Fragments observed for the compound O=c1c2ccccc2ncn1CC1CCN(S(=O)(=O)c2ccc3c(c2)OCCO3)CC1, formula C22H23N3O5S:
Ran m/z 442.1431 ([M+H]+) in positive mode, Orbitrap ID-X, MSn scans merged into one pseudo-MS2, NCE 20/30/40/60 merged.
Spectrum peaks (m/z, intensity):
BEGIN PEAKS
[51.023,2] = C4H3+
[55.018,4]
[79.018,3] = C5H3O+
[107.013,24] = C6H3O2+
[147.055,2] = C8H7N2O+
[151.039,15]
[153.055,18]
[163.050,55]
[199.006,31] = C8H7O4S+
[296.095,100] = C14H18NO4S+
[442.143,29] = C22H24N3O5S+
END PEAKS
